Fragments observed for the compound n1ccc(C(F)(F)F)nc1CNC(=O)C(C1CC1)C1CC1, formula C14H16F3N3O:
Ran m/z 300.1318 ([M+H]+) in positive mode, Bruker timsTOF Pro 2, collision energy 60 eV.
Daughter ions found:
up to 5% | 67.0550 99.0357 132.0260
5 to 30% | 77.0396 79.0554 91.0547 93.0706 95.0863 129.0268 131.0424 149.0333 161.0336
over 30% | 107.0110 114.0159 134.0223 141.0269
CCS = 163.6
